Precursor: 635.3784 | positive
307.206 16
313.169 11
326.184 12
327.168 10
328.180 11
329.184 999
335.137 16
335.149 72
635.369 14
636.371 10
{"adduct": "[2M+Na]+", "formula": "C17H26N2O3", "fragments": "329.184 C17H26N2NaO3+", "instrument": "Bruker timsTOF Pro 2", "collision_energy": "20/40/60 eV combined", "ccs": "253.9"}
